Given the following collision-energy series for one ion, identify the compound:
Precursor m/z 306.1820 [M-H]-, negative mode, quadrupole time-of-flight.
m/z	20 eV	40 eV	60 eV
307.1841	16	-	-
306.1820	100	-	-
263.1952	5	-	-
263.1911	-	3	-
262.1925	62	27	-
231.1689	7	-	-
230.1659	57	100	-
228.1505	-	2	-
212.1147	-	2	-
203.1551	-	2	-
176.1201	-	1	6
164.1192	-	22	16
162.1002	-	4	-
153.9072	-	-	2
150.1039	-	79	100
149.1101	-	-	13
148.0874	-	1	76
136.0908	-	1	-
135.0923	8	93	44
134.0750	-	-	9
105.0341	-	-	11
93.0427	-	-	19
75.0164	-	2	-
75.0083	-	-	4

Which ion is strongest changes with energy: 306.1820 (C16H24N3O3-) at the low end, 150.1039 (C8H12N3-) at the high end.
Write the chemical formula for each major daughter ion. 262.1925 C15H24N3O-; 230.1659 C14H20N3-; 164.1192 C9H14N3-; 150.1039 C8H12N3-; 149.1101 C9H13N2-; 148.0874 C8H10N3-; 135.0923 C8H11N2-; 105.0341 C7H5O-. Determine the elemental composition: C16H25N3O3. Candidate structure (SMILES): COCC1(C(=O)O)CCCN(c2cc(C(C)(C)C)ncn2)C1.
